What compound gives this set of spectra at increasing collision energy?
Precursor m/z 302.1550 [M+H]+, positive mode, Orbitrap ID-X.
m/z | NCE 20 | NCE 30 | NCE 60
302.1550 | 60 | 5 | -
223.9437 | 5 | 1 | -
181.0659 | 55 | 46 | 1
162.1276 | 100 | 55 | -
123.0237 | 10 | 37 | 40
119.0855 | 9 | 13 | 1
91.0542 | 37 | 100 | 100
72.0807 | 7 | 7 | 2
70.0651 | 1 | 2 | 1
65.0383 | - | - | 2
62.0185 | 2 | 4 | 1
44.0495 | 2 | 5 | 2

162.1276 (C11H16N+) rules the low-energy spectrum, and 91.0542 (C7H7+) rules the high-energy one.
{"fragments": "181.0659 C10H10FO2+, 162.1276 C11H16N+, 123.0237 C7H4FO+, 119.0855 C9H11+, 91.0542 C7H7+", "formula": "C18H20FNO2", "smiles": "CC(CN(C)Cc1ccccc1)OC(=O)c1ccc(F)cc1"}
